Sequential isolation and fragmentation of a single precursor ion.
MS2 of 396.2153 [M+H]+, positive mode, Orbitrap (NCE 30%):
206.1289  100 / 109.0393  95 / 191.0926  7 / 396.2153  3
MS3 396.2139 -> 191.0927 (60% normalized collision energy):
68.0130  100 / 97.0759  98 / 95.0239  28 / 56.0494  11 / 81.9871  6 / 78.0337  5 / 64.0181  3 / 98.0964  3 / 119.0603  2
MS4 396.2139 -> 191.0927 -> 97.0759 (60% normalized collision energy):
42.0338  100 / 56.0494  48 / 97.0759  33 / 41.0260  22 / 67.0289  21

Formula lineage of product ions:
C20H26N7O2+ -(C11H15N3O)-> C9H11N4O+ -(C4H2N2O)-> C5H9N2+
Q: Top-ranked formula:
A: C20H25N7O2
Q: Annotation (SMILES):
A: Cc1cc(C)n(-c2cc(OCC3CCN(C(=O)c4cncn4C)CC3)ncn2)n1
